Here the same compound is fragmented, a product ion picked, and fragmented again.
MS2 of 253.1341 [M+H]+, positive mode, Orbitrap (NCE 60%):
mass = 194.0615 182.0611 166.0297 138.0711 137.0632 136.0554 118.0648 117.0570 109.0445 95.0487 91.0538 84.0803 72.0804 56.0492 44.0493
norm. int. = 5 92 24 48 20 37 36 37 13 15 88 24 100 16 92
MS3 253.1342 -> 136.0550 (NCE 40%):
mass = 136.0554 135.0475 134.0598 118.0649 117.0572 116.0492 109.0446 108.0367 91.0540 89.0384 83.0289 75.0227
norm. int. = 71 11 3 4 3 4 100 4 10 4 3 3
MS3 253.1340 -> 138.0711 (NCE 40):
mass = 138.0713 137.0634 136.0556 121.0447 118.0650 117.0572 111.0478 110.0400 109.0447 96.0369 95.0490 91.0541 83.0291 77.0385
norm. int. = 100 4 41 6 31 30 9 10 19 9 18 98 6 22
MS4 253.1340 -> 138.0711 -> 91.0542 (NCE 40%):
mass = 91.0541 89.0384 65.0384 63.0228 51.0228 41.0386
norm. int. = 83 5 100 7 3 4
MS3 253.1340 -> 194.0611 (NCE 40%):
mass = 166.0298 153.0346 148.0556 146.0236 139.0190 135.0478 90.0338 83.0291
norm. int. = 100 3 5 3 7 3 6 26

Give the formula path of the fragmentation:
C13H18FN2O2+ -(C5H11NO2)-> C8H7FN+
C13H18FN2O2+ -(C5H9NO2)-> C8H9FN+ -(CH2FN)-> C7H7+
C13H18FN2O2+ -(C3H9N)-> C10H9FNO2+
Question: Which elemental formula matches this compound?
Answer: C13H17FN2O2
Question: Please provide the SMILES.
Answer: c1cc(N2CCN(CC)CC2)c(F)cc1C(=O)O
